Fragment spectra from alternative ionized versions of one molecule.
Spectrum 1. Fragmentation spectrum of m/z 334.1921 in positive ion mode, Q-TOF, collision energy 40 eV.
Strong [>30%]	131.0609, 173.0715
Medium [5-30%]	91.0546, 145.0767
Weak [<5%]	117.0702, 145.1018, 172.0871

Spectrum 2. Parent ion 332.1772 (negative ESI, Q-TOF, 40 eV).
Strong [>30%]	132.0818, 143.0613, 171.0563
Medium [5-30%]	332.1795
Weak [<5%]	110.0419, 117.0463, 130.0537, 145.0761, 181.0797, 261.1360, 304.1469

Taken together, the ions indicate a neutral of 333.1848 from 334.1921 as [M+H]+; 333.1845 from 332.1772 as [M-H]-.
Formula	C21H23N3O
Fragments	from the [M+H]+ precursor, 173.0715 C10H9N2O+; 145.0767 C9H9N2+; 131.0609 C8H7N2+; 91.0546 C7H7+
Smiles	O=C(CCc1nc2ccccc2[nH]1)NCC1(c2ccccc2)CCC1
